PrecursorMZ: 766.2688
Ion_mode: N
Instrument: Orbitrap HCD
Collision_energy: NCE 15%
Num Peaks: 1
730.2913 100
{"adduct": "[M+Cl]-", "formula": "C35H46FN5O9S", "precursor_ion": "C35H46ClFN5O9S-", "name": "Danoprevir", "smiles": "CC(C)(C)OC(=O)NC1CCCCCC=CC2CC2(C(=O)NS(=O)(=O)C2CC2)NC(=O)C2CC(OC(=O)N3Cc4cccc(F)c4C3)CN2C1=O"}
